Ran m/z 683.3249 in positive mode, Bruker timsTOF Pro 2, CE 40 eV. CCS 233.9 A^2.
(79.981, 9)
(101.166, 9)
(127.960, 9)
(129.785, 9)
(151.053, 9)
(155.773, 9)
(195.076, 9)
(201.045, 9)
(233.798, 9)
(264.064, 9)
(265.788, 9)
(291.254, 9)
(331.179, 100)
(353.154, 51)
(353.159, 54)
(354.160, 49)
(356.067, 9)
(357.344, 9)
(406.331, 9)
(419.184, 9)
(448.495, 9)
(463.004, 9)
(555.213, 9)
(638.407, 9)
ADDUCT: [2M+Na]+
FORMULA: C15H21F3N4O
SMILES: CCC1(C(=O)N(C)Cc2nnc3n2CCCC3C(F)(F)F)CC1
